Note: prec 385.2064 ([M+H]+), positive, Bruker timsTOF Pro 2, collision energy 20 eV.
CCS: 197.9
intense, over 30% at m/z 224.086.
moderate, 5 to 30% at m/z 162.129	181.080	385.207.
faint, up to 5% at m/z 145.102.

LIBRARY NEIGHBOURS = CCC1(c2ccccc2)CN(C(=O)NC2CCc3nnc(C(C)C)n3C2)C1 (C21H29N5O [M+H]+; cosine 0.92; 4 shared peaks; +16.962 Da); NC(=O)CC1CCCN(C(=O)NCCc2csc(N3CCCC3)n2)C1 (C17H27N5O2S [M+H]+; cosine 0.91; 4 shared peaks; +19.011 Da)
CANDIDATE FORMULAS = C21H28N4OS (+1.9 ppm), C26H25FN2 (-2.7 ppm), C23H26F2N2O (-5.7 ppm), C15H28ClF3N6 (-6.5 ppm), C15H33N2O7P (-8.9 ppm); 65 CHNOPSFCl formulas within 10 ppm
FORMULA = C21H28N4OS
FRAGMENTS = 224.086 C10H14N3OS+; 181.080 C9H13N2S+; 162.129 C11H16N+
SMILES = Cc1ccc(CC2CN(C(=O)NCCc3csc(N4CCCC4)n3)C2)cc1
NAME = 3-[(4-methylphenyl)methyl]-N-{2-[2-(pyrrolidin-1-yl)-1,3-thiazol-4-yl]ethyl}azetidine-1-carboxamide
